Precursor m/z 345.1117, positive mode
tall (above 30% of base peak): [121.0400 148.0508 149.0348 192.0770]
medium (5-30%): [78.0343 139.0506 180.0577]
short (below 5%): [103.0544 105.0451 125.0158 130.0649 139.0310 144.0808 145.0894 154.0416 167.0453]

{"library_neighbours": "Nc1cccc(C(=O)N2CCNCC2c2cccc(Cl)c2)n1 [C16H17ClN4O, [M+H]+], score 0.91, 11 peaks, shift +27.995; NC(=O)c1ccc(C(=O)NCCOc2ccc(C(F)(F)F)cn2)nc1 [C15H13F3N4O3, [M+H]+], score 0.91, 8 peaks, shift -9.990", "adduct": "[M+H]+", "candidate_formulas": "C8H19ClFN8O2P (+0.9 ppm), C17H17ClN4O2 (+1.2 ppm), C23H12N4 (-5.2 ppm); 91 CHNOPSFCl formulas within 10 ppm", "formula": "C17H17ClN4O2", "precursor_ion": "C17H18ClN4O2+", "fragments": "192.0770 C9H10N3O2+; 180.0577 C10H11ClN+; 149.0348 C7H5N2O2+; 148.0508 C7H6N3O+; 144.0808 C10H10N+; 130.0649 C9H8N+; 121.0400 C6H5N2O+; 78.0343 C5H4N+", "diagnostic_ions": "125.0158 = chlorobenzyl", "smiles": "NC(=O)c1ccc(C(=O)N2CCNCC2c2ccccc2Cl)nc1", "instrument": "Bruker timsTOF Pro 2", "collision_energy": "40 eV", "ccs": "181.9"}
